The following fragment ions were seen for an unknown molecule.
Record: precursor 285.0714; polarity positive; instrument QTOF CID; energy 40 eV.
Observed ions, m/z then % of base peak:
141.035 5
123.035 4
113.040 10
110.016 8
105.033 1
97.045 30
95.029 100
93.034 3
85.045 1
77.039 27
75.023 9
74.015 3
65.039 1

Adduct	[M+H]+
Neutral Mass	284.0631
Fragments	113.040 C6H6FO+, 97.045 C6H6F+, 95.029 C6H4F+, 77.039 C6H5+, 75.023 C6H3+
Formula	C12H13FN2O3S
Groups	methoxy; benzene ring; pyrazole; aryl fluoride
Smiles	COc1ccc(F)cc1S(=O)(=O)n1nc(C)cc1C
